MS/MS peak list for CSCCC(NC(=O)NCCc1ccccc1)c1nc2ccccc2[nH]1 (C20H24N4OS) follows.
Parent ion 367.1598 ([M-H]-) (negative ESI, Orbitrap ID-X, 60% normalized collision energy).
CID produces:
m/z	relative abundance
46.996	100
141.046	5
172.087	7
220.090	12
